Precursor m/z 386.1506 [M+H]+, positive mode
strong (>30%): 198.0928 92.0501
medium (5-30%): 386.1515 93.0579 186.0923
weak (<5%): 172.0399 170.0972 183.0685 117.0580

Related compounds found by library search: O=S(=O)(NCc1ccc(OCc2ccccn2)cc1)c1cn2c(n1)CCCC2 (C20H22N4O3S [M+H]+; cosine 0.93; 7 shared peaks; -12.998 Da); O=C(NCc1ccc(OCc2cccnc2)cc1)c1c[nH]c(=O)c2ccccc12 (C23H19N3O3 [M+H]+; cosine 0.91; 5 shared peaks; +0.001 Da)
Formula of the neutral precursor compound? C23H19N3O3
Main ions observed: 198.0928 C13H12NO+, 93.0579 C6H7N+, 92.0501 C6H6N+
Loss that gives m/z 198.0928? C10H8N2O2
Tentative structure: O=C(NCc1ccc(OCc2ccccn2)cc1)c1c[nH]c(=O)c2ccccc12
Instrument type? Bruker timsTOF Pro 2
Energy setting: stepped 20/40/60 eV
CCS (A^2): 180.5
